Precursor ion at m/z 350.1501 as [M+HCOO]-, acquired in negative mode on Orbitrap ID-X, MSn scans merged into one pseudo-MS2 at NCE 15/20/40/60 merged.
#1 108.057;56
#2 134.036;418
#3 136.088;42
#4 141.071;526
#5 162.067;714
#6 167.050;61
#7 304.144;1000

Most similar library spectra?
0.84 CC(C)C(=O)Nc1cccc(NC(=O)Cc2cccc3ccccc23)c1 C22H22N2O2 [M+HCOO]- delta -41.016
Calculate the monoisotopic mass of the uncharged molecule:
305.1528
Candidate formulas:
C11H23N5O3S (-0.9 ppm), C14H19F4N3 (+1.3 ppm), C9H17F2N9O (-1.7 ppm), C19H19N3O (-3.0 ppm); 11 CHNOPSFCl formulas within 5 ppm
Deduce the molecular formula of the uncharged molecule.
C19H19N3O
Formula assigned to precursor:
C20H20N3O3-
Major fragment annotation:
304.144 C19H18N3O-; 162.067 C8H8N3O-; 141.071 C11H9-
Write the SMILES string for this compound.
O=C(Cc1ccc2ccccc2c1)Nc1cc(C2CCC2)[nH]n1
Annotated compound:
CDK5 inhibitor 20-223
